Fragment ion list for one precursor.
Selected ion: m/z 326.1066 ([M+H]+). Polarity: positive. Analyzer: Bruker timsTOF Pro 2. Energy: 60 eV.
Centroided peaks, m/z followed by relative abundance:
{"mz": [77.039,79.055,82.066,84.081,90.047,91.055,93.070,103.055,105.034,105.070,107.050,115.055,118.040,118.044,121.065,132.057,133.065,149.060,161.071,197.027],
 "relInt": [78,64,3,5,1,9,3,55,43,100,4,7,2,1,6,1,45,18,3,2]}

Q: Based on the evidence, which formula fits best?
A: C15H19NO5S
Q: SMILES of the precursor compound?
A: O=C(O)C1CCCN(S(=O)(=O)c2ccc3c(c2)CCCO3)C1
Q: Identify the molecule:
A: (3R)-1-(3,4-dihydro-2H-1-benzopyran-6-sulfonyl)piperidine-3-carboxylic acid
